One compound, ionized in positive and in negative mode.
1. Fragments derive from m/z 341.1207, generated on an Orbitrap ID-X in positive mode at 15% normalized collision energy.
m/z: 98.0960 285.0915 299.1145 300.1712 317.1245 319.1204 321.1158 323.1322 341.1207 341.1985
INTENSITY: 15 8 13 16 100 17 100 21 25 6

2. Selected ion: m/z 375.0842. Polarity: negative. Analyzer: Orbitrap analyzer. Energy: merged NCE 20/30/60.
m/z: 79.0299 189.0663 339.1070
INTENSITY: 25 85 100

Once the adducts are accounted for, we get 340.1134 from 341.1207 as [M+H]+, 340.1148 from 375.0842 as [M+Cl]-.
What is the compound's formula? C15H15F3N4O2
Give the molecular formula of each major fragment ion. from the [M+H]+ precursor, 321.1158 C15H15F2N4O2+, 285.0915 C15H12FN3O2+
Compound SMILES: CCC(=O)Nc1ccc(NC(=O)c2cc(C(F)(F)F)nn2C)cc1
